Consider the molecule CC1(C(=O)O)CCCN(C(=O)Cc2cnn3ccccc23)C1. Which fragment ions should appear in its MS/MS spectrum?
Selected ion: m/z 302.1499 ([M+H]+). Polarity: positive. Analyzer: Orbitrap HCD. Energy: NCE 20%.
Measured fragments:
98.0963:48|126.0912:3|131.0603:80|135.0552:4|144.1018:41|159.0551:10|256.1445:70|284.1397:8|302.1500:100
